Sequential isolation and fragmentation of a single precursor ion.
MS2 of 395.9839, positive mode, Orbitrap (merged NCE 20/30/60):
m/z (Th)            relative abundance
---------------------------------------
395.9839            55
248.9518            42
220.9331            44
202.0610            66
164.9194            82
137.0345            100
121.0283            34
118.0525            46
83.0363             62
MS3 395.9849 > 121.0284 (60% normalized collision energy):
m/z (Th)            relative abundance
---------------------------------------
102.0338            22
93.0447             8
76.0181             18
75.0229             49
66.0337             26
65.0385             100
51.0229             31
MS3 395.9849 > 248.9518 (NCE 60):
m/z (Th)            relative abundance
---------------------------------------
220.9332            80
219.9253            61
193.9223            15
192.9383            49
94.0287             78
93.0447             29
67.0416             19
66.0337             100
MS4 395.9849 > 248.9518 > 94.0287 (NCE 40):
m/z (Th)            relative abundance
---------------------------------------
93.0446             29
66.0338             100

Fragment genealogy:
C14H11IN3O3+ -(C8H5NO2)-> C6H6IN2O+ -(CH2IN)-> C5H4NO+
ADDUCT	[M+H]+
FORMULA	C14H10IN3O3
SMILES	N#Cc1ccccc1OCC(=O)NN=Cc1ccc(I)o1
NAME	2-(2-cyanophenoxy)-N'-[(5-iodo-2-furyl)methylene]acetohydrazide
